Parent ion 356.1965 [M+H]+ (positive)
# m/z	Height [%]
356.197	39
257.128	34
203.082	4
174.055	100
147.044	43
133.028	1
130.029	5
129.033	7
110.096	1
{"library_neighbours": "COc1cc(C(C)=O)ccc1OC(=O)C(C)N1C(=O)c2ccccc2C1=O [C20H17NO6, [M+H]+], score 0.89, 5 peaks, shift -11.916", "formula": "C20H25N3O3", "fragments": "257.128 C15H17N2O2+; 174.055 C10H8NO2+; 129.033 C9H5O+", "smiles": "C(CN1CCCC(N2CCCCC2=O)C1)N1C(=O)c2ccccc2C1=O", "instrument": "Orbitrap ID-X", "collision_energy": "NCE 20/45/60 merged"}
